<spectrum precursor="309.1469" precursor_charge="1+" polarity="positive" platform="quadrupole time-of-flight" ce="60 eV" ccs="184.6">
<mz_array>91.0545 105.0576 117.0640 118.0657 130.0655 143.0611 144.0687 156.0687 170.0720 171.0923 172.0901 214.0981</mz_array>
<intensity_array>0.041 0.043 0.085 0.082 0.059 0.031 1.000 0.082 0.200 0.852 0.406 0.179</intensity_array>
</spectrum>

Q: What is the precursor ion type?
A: [M+H]+
Q: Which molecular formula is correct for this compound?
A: C16H16N6O
Q: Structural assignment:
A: CC(NC(=O)c1nccnc1N)c1ccc(-n2ccnc2)cc1
